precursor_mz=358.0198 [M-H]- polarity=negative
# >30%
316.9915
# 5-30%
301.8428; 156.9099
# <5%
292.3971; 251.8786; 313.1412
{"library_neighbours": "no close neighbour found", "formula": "C16H14BrN3O2", "smiles": "Cc1noc2ncc(C(=O)NC(C)c3cccc(Br)c3)cc12", "name": "N-[1-(3-bromophenyl)ethyl]-3-methyl-[1,2]oxazolo[5,4-b]pyridine-5-carboxamide", "instrument": "Bruker timsTOF Pro 2", "collision_energy": "20/40/60 eV combined", "ccs": "201.2"}
